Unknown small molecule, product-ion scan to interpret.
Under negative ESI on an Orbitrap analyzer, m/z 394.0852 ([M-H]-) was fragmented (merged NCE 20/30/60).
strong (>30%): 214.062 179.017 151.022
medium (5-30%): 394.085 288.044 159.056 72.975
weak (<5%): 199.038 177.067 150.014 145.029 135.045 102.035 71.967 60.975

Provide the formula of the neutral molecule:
C20H17N3O4S
Which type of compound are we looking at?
Diazanaphthalenes / Benzodiazines
Proposed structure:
Cn1c(COc2ccc(CC3SC(=O)NC3=O)cc2)nc2ccccc2c1=O
What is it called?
Balaglitazone
